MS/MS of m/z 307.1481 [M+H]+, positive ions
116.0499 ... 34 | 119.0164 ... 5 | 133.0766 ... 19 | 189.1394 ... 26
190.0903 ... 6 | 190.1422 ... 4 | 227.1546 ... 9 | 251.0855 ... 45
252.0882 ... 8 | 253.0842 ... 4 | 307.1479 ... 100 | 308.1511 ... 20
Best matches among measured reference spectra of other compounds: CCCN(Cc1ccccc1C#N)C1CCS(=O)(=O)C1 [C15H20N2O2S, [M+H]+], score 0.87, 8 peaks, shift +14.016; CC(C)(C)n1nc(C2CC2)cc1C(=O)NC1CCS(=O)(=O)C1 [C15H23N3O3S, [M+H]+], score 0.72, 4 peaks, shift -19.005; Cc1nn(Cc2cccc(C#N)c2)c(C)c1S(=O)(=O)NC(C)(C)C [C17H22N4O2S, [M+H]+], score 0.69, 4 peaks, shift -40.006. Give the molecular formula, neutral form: C16H22N2O2S. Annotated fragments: 251.0855 C12H15N2O2S+; 227.1546 C15H19N2+; 189.1394 C12H17N2+; 133.0766 C8H9N2+; 116.0499 C8H6N+. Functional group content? sulfone; tertiary amine; nitrile; benzene ring. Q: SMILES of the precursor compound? c1cccc(CN(CC(C)C)C2CCS(=O)(=O)C2)c1C#N. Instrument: Bruker timsTOF Pro 2. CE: 20 eV. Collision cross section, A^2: 167.9.
